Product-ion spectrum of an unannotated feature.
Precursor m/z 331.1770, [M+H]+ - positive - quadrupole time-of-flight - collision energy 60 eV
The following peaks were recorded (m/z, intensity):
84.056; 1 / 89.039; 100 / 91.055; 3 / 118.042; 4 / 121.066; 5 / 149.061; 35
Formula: C17H22N4O3
Smiles: COCc1ccc(C(=O)N2CC(OC)CC2c2nncn2C)cc1
Name: 3-[(2S,4R)-4-methoxy-1-[4-(methoxymethyl)benzoyl]pyrrolidin-2-yl]-4-methyl-4H-1,2,4-triazole
